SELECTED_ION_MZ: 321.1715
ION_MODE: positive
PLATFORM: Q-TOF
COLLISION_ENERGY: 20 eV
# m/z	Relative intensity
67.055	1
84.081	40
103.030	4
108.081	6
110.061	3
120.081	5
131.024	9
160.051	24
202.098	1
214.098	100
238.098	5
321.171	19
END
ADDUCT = [M+H]+
FORMULA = C19H20N4O
SMILES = Cc1cccc(NC2CCN(C(=O)c3cc(C#N)ccn3)CC2)c1
